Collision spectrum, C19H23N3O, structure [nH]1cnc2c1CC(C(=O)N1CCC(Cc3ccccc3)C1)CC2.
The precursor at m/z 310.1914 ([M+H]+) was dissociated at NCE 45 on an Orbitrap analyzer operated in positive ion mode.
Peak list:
94.0649; 57 | 104.0493; 44 | 121.0758; 999 | 145.1010; 39 | 149.0707; 245 | 162.1275; 733 | 310.1910; 195
